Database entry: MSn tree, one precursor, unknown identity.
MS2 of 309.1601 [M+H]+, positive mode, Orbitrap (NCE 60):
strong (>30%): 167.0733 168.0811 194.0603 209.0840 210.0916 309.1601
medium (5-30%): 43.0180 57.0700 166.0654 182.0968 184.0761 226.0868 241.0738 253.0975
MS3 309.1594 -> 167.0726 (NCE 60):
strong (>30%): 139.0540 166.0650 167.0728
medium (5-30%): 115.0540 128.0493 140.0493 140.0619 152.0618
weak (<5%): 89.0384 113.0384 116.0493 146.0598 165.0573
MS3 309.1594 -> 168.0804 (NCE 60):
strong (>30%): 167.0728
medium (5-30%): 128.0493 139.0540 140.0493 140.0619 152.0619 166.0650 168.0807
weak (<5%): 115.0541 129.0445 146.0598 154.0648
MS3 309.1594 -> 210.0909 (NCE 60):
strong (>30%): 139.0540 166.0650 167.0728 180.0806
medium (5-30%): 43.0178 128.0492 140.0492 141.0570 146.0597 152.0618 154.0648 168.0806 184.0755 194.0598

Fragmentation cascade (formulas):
C19H21N2O2+ -(C7H12NO2)-> C12H9N+
C19H21N2O2+ -(C7H11NO2)-> C12H10N+
C19H21N2O2+ -(C5H9NO)-> C14H12NO+
{"formula": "C19H20N2O2", "smiles": "CCCCNC(=O)c1cc(-c2ccc(C)o2)nc2ccccc12"}
